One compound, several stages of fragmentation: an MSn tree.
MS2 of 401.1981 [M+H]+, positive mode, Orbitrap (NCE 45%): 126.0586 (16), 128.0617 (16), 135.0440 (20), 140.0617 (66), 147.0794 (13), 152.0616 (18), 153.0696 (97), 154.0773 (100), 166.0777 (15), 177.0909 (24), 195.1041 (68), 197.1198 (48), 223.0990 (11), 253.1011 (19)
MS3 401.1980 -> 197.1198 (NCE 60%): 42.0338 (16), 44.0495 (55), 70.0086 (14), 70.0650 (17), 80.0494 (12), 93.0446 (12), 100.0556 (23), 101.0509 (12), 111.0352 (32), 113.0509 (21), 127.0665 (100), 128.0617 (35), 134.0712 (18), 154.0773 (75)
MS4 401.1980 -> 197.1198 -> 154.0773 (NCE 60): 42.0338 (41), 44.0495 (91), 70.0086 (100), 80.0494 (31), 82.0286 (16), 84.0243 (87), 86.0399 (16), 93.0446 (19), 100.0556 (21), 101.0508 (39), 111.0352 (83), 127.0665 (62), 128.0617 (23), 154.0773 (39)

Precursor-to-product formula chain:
C21H26FN4O3+ -(C12H12O3)-> C9H14FN4+ -(C2H5N)-> C7H9FN3+
FORMULA	C21H25FN4O3
SMILES	Cc1ncnc(N2CCN(C(=O)COc3cccc4c3OC(C)(C)C4)CC2)c1F
